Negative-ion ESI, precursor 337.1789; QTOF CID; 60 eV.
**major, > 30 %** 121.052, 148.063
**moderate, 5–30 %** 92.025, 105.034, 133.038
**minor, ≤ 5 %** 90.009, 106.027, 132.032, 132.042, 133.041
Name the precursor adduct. [M-H]-. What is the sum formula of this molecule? C18H22N6O. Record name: 1-({2-[({1-methyl-1H-pyrazolo[3,4-d]pyrimidin-4-yl}amino)methyl]phenyl}methyl)pyrrolidin-3-ol. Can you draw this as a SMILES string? Cn1ncc2c(NCc3ccccc3CN3CCC(O)C3)ncnc21.
